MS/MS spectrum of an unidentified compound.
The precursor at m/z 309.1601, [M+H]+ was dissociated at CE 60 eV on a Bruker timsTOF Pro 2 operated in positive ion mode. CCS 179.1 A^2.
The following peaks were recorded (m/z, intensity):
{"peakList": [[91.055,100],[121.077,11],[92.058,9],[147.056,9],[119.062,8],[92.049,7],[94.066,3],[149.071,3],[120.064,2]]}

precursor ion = C19H21N2O2+
fragments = 147.056 C8H7N2O+; 121.077 C7H9N2+; 91.055 C7H7+
formula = C19H20N2O2
smiles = CCC(CC(=O)Nc1ccc2c(c1)CC(=O)N2)c1ccccc1
